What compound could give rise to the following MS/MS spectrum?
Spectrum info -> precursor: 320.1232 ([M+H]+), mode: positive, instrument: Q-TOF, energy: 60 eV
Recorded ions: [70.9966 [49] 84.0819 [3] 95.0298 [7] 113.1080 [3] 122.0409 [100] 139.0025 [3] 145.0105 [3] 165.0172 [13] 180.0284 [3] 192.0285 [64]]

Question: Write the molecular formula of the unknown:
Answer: C16H18FN3OS
Question: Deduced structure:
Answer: CC1C(=O)NCCCN1Cc1csc(-c2ccc(F)cc2)n1
